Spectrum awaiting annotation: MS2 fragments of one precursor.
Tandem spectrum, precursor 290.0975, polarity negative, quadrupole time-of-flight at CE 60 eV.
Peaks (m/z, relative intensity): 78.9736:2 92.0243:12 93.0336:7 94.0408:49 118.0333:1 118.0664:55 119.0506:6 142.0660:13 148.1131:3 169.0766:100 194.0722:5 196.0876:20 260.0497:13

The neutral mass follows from [M-H]- as 290.0975 + 1.0073 = 291.1048 Da.
Of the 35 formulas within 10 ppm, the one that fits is C14H17N3O2S (+2.2 ppm, RDBE 8).
MS2 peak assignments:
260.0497 C12H10N3O2S-, loss of C2H6
94.0408 C4H4N3-, loss of C10H12O2S
92.0243 C4H2N3-, loss of C10H14O2S
Identified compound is 4-(butan-2-yl)-N-(pyrazin-2-yl)benzene-1-sulfonamide; C14H17N3O2S; c1cc(C(C)CC)ccc1S(=O)(=O)Nc1cnccn1
